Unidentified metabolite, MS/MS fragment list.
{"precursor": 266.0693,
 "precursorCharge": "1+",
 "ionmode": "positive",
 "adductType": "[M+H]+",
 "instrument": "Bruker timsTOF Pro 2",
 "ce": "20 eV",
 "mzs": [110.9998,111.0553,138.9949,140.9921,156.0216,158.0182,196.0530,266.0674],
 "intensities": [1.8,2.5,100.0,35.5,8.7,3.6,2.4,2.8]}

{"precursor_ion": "C12H13ClN3O2+", "formula": "C12H12ClN3O2", "smiles": "CC(C)(NC(=O)c1ccc(Cl)cc1)c1ncon1"}
